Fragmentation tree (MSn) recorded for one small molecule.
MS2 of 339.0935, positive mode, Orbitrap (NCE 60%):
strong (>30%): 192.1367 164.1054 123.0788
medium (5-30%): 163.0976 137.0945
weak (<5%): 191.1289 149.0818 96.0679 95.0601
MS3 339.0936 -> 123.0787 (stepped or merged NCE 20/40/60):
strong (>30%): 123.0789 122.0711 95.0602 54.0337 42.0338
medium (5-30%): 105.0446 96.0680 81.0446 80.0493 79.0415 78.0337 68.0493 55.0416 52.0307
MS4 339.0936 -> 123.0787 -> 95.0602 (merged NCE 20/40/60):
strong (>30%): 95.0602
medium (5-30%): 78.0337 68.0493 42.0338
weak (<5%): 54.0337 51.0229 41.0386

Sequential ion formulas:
C14H19N4O2S2+ -(C8H10NO2S2)-> C6H9N3+ -(CH2N)-> C5H7N2+
1. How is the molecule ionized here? [M+H]+
2. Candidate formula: C14H18N4O2S2
3. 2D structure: Cc1nc(N2CCCC2)nc(C)c1NS(=O)(=O)c1cccs1
